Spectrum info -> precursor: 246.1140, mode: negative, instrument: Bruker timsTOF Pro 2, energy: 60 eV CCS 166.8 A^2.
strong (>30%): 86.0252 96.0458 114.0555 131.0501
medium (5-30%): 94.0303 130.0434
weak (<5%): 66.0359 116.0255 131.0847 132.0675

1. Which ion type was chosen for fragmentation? [M-H]-
2. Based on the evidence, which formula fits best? C14H17NO3
3. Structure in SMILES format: Cc1ccc(CC(=O)NC2(C(=O)O)CCC2)cc1
